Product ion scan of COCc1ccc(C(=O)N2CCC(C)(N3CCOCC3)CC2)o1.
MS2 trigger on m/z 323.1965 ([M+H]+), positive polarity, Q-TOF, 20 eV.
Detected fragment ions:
strong (>30%): 236.1289 [C13H18NO3+]
medium (5-30%): 88.0761 [C4H10NO+] 100.0760 [C5H10NO+] 139.0394 [C7H7O3+] 168.0660 [C8H10NO3+] 323.1974 [C17H27N2O4+]
weak (<5%): 176.1076 [C11H14NO+] 204.1022 [C12H14NO2+]
CCS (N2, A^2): 171.1
